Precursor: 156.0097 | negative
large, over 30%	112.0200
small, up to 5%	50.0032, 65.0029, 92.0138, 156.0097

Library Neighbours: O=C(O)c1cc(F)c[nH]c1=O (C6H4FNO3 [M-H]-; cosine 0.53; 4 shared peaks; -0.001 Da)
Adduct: [M-H]-
Neutral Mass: 157.0175
Formula: C6H4FNO3
Neutral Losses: CO2 (carbon dioxide) to 112.0200
Groups: carboxylic acid, pyridine, aryl fluoride
Smiles: O=C(O)c1c[nH]cc(F)c1=O
Instrument: Orbitrap ID-X
Collision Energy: NCE 30
